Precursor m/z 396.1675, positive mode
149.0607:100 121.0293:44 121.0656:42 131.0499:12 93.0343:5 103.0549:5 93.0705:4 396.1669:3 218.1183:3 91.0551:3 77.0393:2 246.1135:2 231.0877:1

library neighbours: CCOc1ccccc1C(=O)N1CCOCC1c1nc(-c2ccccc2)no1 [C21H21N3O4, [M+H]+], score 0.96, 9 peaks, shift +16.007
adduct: [M+H]+
formula: C20H21N5O4
fragments: 149.0607 C9H9O2+; 121.0656 C8H9O+; 121.0293 C7H5O2+
name: 5-{5-[1-(2-ethoxybenzoyl)pyrrolidin-2-yl]-1,2,4-oxadiazol-3-yl}-1H-pyrrole-3-carboxamide
smiles: CCOc1ccccc1C(=O)N1CCCC1c1nc(-c2cc(C(N)=O)c[nH]2)no1
instrument: Bruker timsTOF Pro 2
collision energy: 20/40/60 eV combined
ccs: 188.9
